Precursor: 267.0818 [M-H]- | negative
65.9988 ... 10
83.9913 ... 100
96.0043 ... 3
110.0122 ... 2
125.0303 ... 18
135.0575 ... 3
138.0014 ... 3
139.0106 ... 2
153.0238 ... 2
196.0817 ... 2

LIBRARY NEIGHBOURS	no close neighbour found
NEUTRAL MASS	268.0882
FORMULA	C12H16N2O3S
FRAGMENTS	138.0014 C6H4NOS-, 83.9913 C3H2NS-
NAME	2-propyl-1-(1,3-thiazole-5-carbonyl)pyrrolidine-2-carboxylic acid
SMILES	C1CCN(C(=O)c2cncs2)C1(CCC)C(=O)O
INSTRUMENT	Bruker timsTOF Pro 2
COLLISION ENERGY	60 eV
